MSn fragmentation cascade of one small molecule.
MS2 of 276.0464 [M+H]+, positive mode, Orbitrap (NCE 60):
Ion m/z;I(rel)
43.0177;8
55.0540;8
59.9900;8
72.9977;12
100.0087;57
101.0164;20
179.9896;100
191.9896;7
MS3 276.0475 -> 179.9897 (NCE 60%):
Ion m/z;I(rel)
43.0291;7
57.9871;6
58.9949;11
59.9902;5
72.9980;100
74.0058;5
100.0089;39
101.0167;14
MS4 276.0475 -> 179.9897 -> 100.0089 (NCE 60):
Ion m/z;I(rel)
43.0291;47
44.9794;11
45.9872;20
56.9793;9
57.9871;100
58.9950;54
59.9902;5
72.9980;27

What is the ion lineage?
C9H14N3O3S2+ -(C6H8O)-> C3H6N3O2S2+ -(H2NO2S)-> C3H4N2S+
{"formula": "C9H13N3O3S2", "smiles": "CC(=O)Nc1ncc(S(=O)(=O)NCC2CC2)s1"}
